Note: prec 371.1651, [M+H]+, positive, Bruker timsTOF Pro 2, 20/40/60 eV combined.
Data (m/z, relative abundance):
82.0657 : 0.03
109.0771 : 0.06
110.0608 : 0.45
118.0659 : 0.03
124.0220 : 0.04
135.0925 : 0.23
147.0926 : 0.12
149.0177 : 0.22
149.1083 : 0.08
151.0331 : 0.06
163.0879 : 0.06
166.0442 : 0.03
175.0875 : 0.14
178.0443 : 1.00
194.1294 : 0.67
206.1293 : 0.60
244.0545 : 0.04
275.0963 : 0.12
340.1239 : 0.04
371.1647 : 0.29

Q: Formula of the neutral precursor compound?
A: C18H22N6OS
Q: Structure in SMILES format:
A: Cc1cc2c(NCC3CC(=O)N(C)C3c3cnn(C)c3C)ncnc2s1
